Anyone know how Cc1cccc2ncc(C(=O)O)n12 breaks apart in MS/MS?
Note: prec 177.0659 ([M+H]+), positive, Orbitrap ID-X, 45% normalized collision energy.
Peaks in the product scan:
STRONG (30-100%): 110.0599, 133.0759 [C8H9N2+]. MEDIUM (5-30%): 65.0383, 92.0492, 131.0603 [C8H7N2+], 132.0681 [C8H8N2+], 177.0661 [C9H9N2O2+]. WEAK (0-5%): 86.0033, 104.0493, 118.0524 [C7H6N2+], 159.0552 [C9H7N2O+].
